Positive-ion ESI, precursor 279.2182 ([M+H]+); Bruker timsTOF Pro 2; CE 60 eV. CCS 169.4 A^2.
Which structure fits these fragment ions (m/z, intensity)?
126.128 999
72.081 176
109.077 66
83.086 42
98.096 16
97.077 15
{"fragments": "126.128 C8H16N+, 109.077 C6H9N2+, 83.086 C6H11+, 72.081 C4H10N+", "formula": "C15H26N4O", "name": "2-(azepan-1-yl)-N-[2-(1-methyl-1H-imidazol-2-yl)ethyl]propanamide", "smiles": "CC(C(=O)NCCc1nccn1C)N1CCCCCC1"}
